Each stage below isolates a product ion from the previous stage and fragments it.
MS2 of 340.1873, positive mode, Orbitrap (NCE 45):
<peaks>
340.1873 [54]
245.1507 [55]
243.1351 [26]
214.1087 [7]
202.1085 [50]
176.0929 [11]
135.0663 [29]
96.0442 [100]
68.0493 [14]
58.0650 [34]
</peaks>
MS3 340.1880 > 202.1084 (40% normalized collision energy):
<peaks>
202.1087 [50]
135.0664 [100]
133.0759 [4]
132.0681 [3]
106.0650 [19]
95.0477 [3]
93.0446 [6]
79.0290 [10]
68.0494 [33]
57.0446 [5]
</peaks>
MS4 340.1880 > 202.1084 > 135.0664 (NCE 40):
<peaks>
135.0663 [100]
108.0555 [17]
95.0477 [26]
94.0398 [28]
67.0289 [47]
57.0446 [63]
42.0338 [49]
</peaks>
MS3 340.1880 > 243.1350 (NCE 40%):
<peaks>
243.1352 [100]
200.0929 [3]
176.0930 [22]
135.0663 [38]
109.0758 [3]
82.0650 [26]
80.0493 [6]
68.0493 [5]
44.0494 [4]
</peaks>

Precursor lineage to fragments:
C17H22N7O+ -(C7H10N2O)-> C10H12N5+ -(C4H5N)-> C6H7N4+
C17H22N7O+ -(C5H7NO)-> C12H15N6+
{"adduct": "[M+H]+", "formula": "C17H21N7O", "smiles": "Cc1cc(CN2CC3CN(c4ccc5nnc(C)n5n4)CC3C2)on1"}
